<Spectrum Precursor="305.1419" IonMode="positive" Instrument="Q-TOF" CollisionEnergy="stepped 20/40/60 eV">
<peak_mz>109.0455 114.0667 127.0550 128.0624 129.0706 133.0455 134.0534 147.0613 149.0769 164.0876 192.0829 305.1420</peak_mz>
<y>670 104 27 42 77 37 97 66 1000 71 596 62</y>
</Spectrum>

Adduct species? [M+H]+
What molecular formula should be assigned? C15H17FN4O2
Which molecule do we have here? 2-(3-fluorophenyl)-N-[(4-methyl-1,2,5-oxadiazol-3-yl)methyl]pyrrolidine-1-carboxamide
Please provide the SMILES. N(Cc1nonc1C)C(=O)N1CCCC1c1cccc(F)c1
